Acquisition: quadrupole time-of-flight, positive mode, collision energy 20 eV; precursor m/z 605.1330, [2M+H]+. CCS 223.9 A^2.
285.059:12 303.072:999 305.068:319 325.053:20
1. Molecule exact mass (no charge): 302.0634
2. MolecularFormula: C13H13ClF2N2O2
